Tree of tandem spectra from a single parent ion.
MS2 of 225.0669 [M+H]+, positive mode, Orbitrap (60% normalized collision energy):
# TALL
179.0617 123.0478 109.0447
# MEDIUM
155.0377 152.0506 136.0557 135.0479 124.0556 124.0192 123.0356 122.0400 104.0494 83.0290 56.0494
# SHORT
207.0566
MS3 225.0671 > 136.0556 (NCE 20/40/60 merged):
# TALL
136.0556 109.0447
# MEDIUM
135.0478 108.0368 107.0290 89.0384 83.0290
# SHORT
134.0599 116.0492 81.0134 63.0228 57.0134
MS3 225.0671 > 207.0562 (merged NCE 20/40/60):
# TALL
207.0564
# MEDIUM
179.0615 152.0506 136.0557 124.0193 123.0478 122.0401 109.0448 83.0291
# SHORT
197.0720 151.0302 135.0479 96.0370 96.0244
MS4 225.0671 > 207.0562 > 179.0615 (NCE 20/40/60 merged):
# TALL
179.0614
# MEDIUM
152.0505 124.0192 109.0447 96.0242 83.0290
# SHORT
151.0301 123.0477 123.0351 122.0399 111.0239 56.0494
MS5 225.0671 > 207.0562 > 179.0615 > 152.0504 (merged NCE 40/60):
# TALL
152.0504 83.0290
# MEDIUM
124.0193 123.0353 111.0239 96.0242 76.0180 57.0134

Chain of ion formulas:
C10H10FN2O3+ -(C2H3NO3)-> C8H7FN+
C10H10FN2O3+ -(H2O)-> C10H8FN2O2+ -(CO)-> C9H8FN2O+ -(CHN)-> C8H7FNO+
Best-fit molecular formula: C10H9FN2O3. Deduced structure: O=C(O)c1cc(N2CCNC2=O)ccc1F.
